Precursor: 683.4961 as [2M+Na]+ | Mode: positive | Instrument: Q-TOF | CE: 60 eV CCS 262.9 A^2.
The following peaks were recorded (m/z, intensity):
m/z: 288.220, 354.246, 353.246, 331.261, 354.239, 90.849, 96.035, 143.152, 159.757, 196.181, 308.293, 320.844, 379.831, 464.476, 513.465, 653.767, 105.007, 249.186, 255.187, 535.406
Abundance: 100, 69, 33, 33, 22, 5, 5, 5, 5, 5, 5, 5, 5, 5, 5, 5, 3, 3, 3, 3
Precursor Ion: C36H60N12Na+
Formula: C18H30N6
Groups: tertiary amine; piperidine; pyrazole
Smiles: CCn1cc(CN(C)CC2CCCN(C)C2c2ccnn2C)cn1
